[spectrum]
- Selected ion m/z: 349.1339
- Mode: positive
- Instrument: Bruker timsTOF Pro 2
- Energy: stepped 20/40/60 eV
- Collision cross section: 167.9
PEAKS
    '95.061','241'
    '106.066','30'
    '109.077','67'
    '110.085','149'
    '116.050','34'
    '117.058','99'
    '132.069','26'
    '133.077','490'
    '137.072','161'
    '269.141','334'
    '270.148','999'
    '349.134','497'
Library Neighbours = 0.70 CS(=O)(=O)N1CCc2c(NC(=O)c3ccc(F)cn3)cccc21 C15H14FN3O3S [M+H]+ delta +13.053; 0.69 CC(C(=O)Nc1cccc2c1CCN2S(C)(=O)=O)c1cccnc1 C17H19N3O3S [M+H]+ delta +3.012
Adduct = [M+H]+
Candidate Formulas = C13H27ClF2N2S2 (-1.7 ppm), C16H20N4O3S (+2.9 ppm), C11H26FN2O5PS (-5.1 ppm), C10H21N8O2PS (+5.9 ppm), C8H19ClF2N8O3 (+8.5 ppm); 87 CHNOPSFCl formulas within 10 ppm
Formula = C16H20N4O3S
Smiles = Cn1cc(CCC(=O)Nc2cccc3c2CCN3S(C)(=O)=O)cn1
Name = N-(1-methanesulfonyl-2,3-dihydro-1H-indol-4-yl)-3-(1-methyl-1H-pyrazol-4-yl)propanamide
